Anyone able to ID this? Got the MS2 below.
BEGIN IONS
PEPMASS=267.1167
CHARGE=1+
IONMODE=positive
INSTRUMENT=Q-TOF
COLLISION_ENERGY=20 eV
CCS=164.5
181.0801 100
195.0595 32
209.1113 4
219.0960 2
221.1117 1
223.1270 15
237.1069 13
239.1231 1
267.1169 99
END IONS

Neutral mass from [M+H]+: 267.1167 - 1.0073 = 266.1094 Da.
Mass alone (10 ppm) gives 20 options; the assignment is C13H18N2O2S, error +2.0 ppm, RDBE 6.
Major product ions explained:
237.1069 C12H17N2OS+, loss of formaldehyde (CH2O)
223.1270 C12H19N2S+, loss of CO2
209.1113 C11H17N2S+, loss of C2H2O2
195.0595 C9H11N2OS+, loss of C4H8O
181.0801 C9H13N2S+, loss of C4H6O2
Structural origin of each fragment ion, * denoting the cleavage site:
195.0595 *C(=O)Nc1nc2c(s1)CCC2(C)C
Verdict: CC1(C(=O)Nc2nc3c(s2)CCC3(C)C)COC1 (formula C13H18N2O2S).
